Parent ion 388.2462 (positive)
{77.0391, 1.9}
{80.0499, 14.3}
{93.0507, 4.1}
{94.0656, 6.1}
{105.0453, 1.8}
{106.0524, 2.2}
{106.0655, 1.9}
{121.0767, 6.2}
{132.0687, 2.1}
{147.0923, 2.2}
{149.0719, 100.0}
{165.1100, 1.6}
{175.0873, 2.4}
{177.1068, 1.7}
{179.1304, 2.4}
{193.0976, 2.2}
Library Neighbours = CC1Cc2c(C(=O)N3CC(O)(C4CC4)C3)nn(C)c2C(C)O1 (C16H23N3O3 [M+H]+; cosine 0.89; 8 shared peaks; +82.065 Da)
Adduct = [M+H]+
Neutral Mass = 387.2383
Candidate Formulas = C19H29N7O2 (+1.7 ppm), C12H34FN9S2 (+6.9 ppm), C12H34N7O5P (+7.8 ppm); 39 CHNOPSFCl formulas within 10 ppm
Formula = C19H29N7O2
Fragments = 149.0719 C8H9N2O+, 121.0767 C7H9N2+, 80.0499 C5H6N+
Smiles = C1CC(c2nc(N(C)C)n[nH]2)CCN1C(=O)c1c2c(nn1C)C(C)OC(C)C2
Instrument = Bruker timsTOF Pro 2
Collision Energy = 60 eV
Ccs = 195.0
